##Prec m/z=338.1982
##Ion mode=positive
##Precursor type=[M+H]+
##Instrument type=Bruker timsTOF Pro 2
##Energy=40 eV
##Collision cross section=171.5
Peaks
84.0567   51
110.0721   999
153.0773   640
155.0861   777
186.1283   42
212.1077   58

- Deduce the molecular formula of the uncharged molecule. C19H23N5O
- Candidate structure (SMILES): c12ccccc1c(CCN(C)C(=O)NC(C)c1nncn1C)ccc2
